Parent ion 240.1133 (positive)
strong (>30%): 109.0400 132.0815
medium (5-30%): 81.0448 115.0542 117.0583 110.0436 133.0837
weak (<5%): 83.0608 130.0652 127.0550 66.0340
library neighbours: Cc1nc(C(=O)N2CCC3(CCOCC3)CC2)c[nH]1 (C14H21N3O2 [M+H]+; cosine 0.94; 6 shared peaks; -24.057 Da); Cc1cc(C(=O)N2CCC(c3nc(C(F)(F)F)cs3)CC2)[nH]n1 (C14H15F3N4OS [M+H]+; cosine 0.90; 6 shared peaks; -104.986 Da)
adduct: [M+H-NH3]+
formula: C14H16N4O
groups: amide; primary amine; benzene ring; imidazole
smiles: Cc1nc(C(=O)NC2Cc3ccccc3C2N)c[nH]1
instrument: Bruker timsTOF Pro 2
collision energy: 40 eV
ccs: 153.6
